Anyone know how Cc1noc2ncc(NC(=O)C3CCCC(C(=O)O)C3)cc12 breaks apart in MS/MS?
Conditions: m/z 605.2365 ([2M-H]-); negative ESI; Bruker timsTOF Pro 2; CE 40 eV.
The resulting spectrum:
> 30 %: 302.1140
5–30 %: 258.1246
≤ 5 %: 133.0286
Ion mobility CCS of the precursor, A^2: 233.7
